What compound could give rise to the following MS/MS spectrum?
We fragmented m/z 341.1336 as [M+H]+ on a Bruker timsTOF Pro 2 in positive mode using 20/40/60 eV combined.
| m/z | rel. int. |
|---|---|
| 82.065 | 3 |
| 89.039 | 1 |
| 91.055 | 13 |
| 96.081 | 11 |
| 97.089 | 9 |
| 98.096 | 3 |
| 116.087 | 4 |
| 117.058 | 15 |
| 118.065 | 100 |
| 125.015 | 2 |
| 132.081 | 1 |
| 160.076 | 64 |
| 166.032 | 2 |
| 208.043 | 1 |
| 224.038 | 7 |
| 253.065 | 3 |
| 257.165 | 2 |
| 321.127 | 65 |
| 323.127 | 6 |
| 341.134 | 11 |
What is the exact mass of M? 340.1257. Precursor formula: C16H22FN2O3S+. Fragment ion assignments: 321.127 C16H21N2O3S+, 118.065 C8H8N+, 117.058 C8H7N+. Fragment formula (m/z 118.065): C8H8N+. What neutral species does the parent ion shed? FH (hydrogen fluoride) to 321.127. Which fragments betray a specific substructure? 91.055 = benzyl/tropylium. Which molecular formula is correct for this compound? C16H21FN2O3S. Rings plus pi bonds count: 7. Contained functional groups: amide, sulfonamide, benzene ring, piperidine. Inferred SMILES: C1CCC(C)(F)CN1S(=O)(=O)c1ccc2c(c1)N(C(C)=O)CC2.
